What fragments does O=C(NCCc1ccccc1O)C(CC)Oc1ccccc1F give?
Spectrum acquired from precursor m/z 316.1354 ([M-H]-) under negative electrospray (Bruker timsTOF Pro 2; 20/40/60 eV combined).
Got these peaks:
90.0349 50
91.0190 55 C6H3O-
107.0408 94
108.0458 154 C6H6NO-
110.0416 707
111.0257 999 C6H4FO-
118.0299 139
118.0665 27 C8H8N-
119.0504 196 C8H7O-
148.0769 89 C9H10NO-
176.0720 942 C10H10NO2-
196.0782 703 C10H11FNO2-
210.0929 75
230.0987 233
296.1295 25 C18H18NO3-
316.1362 321 C18H19FNO3-
